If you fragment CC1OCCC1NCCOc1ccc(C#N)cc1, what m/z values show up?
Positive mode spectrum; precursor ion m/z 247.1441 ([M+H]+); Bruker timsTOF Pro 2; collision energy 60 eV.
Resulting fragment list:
INTENSE (over 30%): [102.034 [C7H4N+]	82.065 [C5H8N+]	96.081 [C6H10N+]	68.050 [C4H6N+]	91.055 [C7H7+]	75.024 [C6H3+]	80.050 [C5H6N+]]
MODERATE (5 to 30%): [84.081 [C5H10N+]]
CCS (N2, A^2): 166.1
